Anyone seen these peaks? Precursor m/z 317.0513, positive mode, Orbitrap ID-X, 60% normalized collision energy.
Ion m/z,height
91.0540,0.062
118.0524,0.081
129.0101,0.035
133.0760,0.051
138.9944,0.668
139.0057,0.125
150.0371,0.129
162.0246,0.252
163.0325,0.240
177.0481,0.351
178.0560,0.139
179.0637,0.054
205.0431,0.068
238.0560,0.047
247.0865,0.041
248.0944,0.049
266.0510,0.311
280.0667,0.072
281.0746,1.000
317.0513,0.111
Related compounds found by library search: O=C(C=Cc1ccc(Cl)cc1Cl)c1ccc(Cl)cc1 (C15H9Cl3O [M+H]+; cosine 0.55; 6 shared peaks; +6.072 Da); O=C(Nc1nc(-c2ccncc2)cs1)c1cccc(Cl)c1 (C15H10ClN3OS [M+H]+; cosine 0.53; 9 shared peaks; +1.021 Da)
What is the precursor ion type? [M+H]+
Which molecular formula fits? C16H13ClN2OS
Structural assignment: s1c(C(=O)c2cccc(Cl)c2)c(N)c2c(C)cc(C)nc12
